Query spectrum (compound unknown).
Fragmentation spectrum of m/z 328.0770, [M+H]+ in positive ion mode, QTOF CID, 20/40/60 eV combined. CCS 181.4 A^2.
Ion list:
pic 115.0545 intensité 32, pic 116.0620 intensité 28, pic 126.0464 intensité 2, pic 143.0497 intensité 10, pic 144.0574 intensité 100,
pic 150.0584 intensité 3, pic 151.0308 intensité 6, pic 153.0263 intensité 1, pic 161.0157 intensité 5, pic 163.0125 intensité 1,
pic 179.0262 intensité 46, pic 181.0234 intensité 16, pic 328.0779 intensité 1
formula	C15H18ClNO3S
groups	amide; benzene ring; aryl chloride
smiles	c1cc(Cl)ccc1C1CC1C(=O)NC1CCS(=O)(=O)CC1
